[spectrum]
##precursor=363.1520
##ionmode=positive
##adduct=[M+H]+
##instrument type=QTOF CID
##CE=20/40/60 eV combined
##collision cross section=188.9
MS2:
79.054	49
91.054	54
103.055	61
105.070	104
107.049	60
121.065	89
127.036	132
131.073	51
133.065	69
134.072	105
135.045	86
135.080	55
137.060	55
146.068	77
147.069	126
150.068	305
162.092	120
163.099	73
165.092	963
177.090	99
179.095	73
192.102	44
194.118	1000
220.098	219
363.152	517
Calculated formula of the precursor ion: C19H21F2N2O3+
Determine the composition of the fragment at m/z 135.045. C8H7O2+
What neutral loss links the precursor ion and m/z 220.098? C7H7F2N
Telltale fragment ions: 121.065 = methoxybenzyl, 107.049 = hydroxybenzyl
Formula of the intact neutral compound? C19H20F2N2O3
What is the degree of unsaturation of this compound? 10
Detected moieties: methoxy, urea, benzene ring, aryl fluoride
Identify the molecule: N-[(2,5-difluorophenyl)methyl]-6,7-dimethoxy-1,2,3,4-tetrahydroisoquinoline-2-carboxamide
Best-matching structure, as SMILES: COc1cc2c(cc1OC)CN(C(=O)NCc1cc(F)ccc1F)CC2
